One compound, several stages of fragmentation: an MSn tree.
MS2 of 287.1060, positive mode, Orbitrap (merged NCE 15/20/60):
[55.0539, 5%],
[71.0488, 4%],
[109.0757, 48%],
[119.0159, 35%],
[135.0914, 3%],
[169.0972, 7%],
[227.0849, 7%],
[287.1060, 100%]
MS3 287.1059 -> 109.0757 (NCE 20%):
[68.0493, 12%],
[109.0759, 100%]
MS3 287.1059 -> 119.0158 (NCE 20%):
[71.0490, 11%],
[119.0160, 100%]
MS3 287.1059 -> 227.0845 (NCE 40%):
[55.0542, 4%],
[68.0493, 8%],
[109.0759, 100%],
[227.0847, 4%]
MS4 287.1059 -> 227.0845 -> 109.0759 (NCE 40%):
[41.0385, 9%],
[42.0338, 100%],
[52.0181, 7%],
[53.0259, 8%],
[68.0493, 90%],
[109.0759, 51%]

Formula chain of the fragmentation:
C12H19N2O4S+ -(C6H10O4S)-> C6H9N2+
C12H19N2O4S+ -(C8H12N2O2)-> C4H7O2S+
C12H19N2O4S+ -(C2H4O2)-> C10H15N2O2S+ -(C4H6O2S)-> C6H9N2+
Question: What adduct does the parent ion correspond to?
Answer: [M+H]+
Question: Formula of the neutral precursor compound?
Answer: C12H18N2O4S
Question: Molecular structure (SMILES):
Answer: C1CC(n2nc(C)c(CCC(=O)O)c2C)CS1(=O)=O
